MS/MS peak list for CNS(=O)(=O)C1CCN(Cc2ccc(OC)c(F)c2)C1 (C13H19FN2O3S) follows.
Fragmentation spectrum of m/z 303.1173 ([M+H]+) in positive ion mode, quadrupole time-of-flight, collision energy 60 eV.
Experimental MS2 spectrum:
strong (>30%): 77.039 [C6H5+] 96.037 [C6H5F+] 139.056 [C8H8FO+]
medium (5-30%): 91.054 [C7H7+] 105.034 [C7H5O+] 109.045 [C7H6F+] 124.032 [C7H5FO+]
weak (<5%): 95.029 [C6H4F+]
